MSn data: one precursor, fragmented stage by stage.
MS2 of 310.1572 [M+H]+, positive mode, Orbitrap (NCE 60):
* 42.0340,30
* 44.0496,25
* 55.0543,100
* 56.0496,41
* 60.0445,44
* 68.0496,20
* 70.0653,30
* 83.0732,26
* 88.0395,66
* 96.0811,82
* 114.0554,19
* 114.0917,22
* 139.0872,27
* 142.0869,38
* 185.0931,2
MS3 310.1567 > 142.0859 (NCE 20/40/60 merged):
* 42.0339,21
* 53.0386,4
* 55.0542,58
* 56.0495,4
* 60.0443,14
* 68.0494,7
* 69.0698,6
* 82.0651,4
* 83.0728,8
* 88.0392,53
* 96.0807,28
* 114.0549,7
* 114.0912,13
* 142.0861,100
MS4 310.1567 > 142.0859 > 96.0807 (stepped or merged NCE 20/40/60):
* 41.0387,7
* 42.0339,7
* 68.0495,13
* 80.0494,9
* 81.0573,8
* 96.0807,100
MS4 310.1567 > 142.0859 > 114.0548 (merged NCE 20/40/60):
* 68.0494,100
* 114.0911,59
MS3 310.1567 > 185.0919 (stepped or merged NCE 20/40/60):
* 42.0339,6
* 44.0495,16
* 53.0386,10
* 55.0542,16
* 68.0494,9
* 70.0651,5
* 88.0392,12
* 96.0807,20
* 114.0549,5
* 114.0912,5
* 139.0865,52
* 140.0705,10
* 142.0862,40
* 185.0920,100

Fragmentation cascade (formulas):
C15H21FN3O3+ -(C8H9FN2O)-> C7H12NO2+ -(CH2O2)-> C6H10N+
C15H21FN3O3+ -(C8H9FN2O)-> C7H12NO2+ -(C2H4)-> C5H8NO2+
C15H21FN3O3+ -(C7H8FN)-> C8H13N2O3+
Elemental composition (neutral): C15H20FN3O3
Any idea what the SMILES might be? Cc1cc(F)cc(NC(=O)NC2CCN(CC(=O)O)CC2)c1
